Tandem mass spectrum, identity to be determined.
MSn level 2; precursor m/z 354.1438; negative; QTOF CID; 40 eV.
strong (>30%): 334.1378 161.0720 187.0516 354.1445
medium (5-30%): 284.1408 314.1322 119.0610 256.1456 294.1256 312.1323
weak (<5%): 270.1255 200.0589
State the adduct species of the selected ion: [M-H]-. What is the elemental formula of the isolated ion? C17H19F3N3O2-. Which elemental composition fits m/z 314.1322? C17H17FN3O2-. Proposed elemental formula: C17H20F3N3O2. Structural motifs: amide; lactam; tertiary amine; benzene ring; piperidine; trifluoromethyl. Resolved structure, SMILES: O=C1CCc2ccc(NC(=O)C3CCN(CC(F)(F)F)CC3)cc2N1.
